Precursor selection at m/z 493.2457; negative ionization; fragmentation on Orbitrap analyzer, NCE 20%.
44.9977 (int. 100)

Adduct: [M+HCOO]-
Formula: C26H32N4O3
Smiles: NC(=O)CN1CCCN(C(=O)C2CCC(=O)N(Cc3ccccc3)C2c2ccccc2)CC1
